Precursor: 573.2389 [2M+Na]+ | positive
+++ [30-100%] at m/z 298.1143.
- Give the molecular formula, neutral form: C12H16F3N3O
- Peak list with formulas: 298.1143 C12H16F3N3NaO+
- MS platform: Bruker timsTOF Pro 2
- Energy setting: 40 eV
- Collision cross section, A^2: 233.4
